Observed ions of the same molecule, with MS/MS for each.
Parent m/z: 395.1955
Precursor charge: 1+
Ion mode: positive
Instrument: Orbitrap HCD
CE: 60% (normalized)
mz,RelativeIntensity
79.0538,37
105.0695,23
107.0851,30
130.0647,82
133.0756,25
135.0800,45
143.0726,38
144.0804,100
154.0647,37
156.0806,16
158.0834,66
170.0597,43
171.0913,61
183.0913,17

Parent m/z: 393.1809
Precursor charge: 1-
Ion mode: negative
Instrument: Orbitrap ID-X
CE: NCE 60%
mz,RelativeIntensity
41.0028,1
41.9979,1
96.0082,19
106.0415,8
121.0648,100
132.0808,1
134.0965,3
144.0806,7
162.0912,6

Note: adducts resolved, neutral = 394.1882 from 395.1955 as [M+H]+, 394.1882 from 393.1809 as [M-H]-.
Question: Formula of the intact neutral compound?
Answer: C23H26N2O4
Question: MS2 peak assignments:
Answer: from the [M-H]- precursor, 162.0912 C10H12NO-, 144.0806 C10H10N-, 121.0648 C8H9O-, 106.0415 C7H6O-
Question: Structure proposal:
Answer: CCOC(=O)C(Cc1c[nH]c2ccccc12)NC(=O)COc1ccc(CC)cc1
